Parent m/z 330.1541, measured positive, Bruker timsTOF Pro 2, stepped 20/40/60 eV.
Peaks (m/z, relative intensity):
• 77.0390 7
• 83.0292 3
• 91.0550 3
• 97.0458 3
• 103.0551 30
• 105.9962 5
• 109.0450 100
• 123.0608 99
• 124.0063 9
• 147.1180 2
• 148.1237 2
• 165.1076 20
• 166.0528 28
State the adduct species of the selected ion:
[M+H]+
Provide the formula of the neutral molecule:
C16H24FNO3S
Structure, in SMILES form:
c1(F)cccc(C(NC(=O)CS(=O)(=O)C(C)C)C(C)(C)C)c1
